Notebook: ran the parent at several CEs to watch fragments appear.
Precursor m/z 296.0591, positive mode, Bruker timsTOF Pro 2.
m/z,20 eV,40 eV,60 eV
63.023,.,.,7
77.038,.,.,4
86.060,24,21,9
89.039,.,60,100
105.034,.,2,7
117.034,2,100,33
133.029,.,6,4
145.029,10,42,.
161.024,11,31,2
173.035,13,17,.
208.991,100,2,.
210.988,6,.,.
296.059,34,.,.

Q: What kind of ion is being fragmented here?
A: [M+H]+
Q: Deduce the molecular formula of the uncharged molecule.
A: C13H13NO5S
Q: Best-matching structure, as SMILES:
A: C1COCCN1S(=O)(=O)c1ccc2oc(=O)ccc2c1
Q: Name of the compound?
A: 6-(morpholine-4-sulfonyl)-2H-chromen-2-one
